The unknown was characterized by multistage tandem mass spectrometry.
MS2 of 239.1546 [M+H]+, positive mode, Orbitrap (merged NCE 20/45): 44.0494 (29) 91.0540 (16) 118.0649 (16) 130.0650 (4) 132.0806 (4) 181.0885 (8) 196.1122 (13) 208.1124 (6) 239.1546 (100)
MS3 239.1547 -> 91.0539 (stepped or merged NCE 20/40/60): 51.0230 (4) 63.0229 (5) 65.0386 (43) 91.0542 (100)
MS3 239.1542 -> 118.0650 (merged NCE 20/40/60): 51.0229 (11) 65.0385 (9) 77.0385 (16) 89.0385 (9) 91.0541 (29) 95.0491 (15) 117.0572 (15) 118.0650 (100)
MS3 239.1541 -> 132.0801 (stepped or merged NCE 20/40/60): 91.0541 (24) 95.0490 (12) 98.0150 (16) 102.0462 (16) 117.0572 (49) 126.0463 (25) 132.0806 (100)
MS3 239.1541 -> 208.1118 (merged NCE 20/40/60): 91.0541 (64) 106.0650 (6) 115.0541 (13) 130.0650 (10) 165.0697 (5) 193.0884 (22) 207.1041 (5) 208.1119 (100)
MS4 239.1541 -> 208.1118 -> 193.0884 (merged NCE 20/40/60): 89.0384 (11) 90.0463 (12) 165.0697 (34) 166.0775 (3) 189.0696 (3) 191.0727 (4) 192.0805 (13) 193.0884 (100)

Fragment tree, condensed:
C16H19N2+ -(C9H12N2)-> C7H7+
C16H19N2+ -(C8H11N)-> C8H8N+
C16H19N2+ -(C7H9N)-> C9H10N+
C16H19N2+ -(CH5N)-> C15H14N+ -(CH3)-> C14H11N+
Q: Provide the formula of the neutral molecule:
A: C16H18N2
Q: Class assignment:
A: 4-phenyltetrahydroisoquinolines
Q: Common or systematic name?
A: Nomifensine
Q: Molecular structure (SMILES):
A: CN1Cc2c(N)cccc2C(c2ccccc2)C1
